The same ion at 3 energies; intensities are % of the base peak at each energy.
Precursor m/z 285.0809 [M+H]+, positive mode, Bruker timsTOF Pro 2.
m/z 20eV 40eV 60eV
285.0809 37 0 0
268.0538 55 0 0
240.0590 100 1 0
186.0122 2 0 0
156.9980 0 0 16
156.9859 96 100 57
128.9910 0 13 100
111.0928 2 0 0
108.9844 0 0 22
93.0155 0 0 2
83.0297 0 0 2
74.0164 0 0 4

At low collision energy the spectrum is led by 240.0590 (C12H12ClFNO+); at high energy, 128.9910 (C6H3ClF+) takes over.
FRAGMENTS: 268.0538 C13H12ClFNO2+; 240.0590 C12H12ClFNO+; 156.9859 C7H3ClFO+; 128.9910 C6H3ClF+; 108.9844 C6H2Cl+
FORMULA: C13H14ClFN2O2
SMILES: C1CN(C(=O)c2ccc(Cl)cc2F)CCC1C(N)=O
